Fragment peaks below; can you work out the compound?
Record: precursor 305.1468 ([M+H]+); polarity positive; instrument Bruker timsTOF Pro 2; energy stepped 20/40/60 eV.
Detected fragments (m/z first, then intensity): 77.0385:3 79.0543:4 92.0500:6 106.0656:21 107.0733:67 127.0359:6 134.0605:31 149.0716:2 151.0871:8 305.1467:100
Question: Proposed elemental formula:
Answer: C17H18F2N2O
Question: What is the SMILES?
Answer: Fc1ccc(F)c(C(CC)NC(=O)Cc2ccc(C)nc2)c1
